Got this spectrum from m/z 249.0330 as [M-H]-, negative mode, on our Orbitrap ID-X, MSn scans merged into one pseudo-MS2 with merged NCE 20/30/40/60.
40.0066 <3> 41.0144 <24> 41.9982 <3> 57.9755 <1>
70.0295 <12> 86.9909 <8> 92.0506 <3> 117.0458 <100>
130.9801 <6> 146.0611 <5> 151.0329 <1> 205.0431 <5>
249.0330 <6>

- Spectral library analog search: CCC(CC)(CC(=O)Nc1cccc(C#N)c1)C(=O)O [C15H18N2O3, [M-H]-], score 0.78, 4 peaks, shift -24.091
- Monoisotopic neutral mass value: 250.0412
- Formula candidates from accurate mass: C14H6F4 (-1.1 ppm), C6H10F4N2O2S (+1.5 ppm), C11H13ClF2S (+3.3 ppm), C11H10N2O3S (-3.7 ppm); 17 CHNOPSFCl formulas within 5 ppm
- Determine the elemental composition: C11H10N2O3S
- Structure, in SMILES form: O=C(O)CC1SC(Nc2ccccc2)=NC1=O
- So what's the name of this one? 2-[4-oxo-2-(phenylimino)-1,3-thiazolidin-5-yl]acetic acid
